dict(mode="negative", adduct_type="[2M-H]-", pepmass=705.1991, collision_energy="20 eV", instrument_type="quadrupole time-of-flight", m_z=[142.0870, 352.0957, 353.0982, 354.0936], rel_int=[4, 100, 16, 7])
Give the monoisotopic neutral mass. 353.1030. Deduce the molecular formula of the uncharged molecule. C17H20ClNO5. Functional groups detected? carboxylic acid, amide, benzene ring, piperidine, aryl chloride. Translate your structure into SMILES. CC1CCC(C(=O)O)CN1C(=O)Cc1cc(Cl)c2c(c1)OCCO2.
